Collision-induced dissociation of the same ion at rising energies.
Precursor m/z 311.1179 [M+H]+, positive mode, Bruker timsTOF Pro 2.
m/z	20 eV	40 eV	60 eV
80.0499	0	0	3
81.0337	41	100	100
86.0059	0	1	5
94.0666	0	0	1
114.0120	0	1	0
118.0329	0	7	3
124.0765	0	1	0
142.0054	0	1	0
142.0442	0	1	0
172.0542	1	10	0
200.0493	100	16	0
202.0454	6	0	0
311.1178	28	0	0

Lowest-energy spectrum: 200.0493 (C7H10N3O2S+) on top. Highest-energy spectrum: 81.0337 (C5H5O+) on top.
Q: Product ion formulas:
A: 200.0493 C7H10N3O2S+; 81.0337 C5H5O+
Q: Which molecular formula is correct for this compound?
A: C13H18N4O3S
Q: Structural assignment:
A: COCCn1cnnc1SCC(=O)N(C)Cc1ccco1
